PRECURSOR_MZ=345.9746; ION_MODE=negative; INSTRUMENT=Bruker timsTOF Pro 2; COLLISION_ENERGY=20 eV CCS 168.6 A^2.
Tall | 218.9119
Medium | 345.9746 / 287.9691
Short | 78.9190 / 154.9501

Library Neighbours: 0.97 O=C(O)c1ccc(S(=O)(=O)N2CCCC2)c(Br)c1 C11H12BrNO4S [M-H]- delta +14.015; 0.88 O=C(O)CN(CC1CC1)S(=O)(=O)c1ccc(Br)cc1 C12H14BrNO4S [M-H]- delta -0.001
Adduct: [M-H]-
Neutral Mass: 346.9827
Formula: C12H14BrNO4S
Fragments: 287.9691 C10H11BrNO2S-; 218.9119 C6H4BrO2S-
Diagnostic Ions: 78.9190 = bromide
Name: 2-[N-(cyclopropylmethyl)-3-bromobenzenesulfonamido]acetic acid
Smiles: O=C(O)CN(CC1CC1)S(=O)(=O)c1cccc(Br)c1
